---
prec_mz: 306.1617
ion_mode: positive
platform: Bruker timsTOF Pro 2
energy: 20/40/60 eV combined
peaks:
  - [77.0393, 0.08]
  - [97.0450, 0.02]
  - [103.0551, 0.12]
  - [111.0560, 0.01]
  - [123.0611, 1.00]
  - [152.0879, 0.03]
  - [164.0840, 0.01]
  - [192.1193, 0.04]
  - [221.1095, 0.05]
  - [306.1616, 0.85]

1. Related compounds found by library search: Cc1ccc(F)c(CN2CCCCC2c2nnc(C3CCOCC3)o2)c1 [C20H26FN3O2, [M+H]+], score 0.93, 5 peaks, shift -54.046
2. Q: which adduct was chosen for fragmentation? [M+H]+
3. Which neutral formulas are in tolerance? C9H20FN9S (-0.7 ppm), C11H23F4N3S (-1.5 ppm), C16H20FN3O2 (+1.5 ppm), C16H23N3OS (-5.8 ppm); 20 CHNOPSFCl formulas within 10 ppm
4. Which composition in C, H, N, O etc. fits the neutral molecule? C16H20FN3O2
5. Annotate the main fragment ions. 192.1193 C12H15FN+; 152.0879 C9H11FN+; 123.0611 C8H8F+
6. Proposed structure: OC1CN(Cc2cccc(C)c2F)CC1Oc1cnn(C)c1
